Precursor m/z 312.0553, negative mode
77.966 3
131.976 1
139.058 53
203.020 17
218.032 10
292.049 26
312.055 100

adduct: [M-H]-
formula: C11H17F2NO3S2
name: 5-tert-butyl-N-(2,2-difluoro-3-hydroxypropyl)thiophene-2-sulfonamide
smiles: c1cc(C(C)(C)C)sc1S(=O)(=O)NCC(F)(F)CO
instrument: Bruker timsTOF Pro 2
collision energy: 20/40/60 eV combined
ccs: 169.3
